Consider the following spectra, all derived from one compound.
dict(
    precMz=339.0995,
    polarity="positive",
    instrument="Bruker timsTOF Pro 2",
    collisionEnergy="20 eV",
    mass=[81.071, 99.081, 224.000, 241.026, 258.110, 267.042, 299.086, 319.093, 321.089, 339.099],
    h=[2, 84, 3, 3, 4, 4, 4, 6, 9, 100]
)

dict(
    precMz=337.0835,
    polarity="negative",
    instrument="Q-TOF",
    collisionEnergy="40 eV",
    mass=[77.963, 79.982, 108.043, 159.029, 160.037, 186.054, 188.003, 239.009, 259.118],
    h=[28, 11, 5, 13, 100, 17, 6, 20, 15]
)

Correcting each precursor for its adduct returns 338.0922 from 339.0995 as [M+H]+, 338.0908 from 337.0835 as [M-H]-.
{"formula": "C13H17F3N2O3S", "fragments": "from the [M-H]- precursor, 259.118 C13H16F3NO-; 186.054 C9H7F3N-; 160.037 C7H5F3N-; 79.982 H2NO2S-", "smiles": "c1cc(NC(C)C2CCCO2)cc(C(F)(F)F)c1S(N)(=O)=O"}
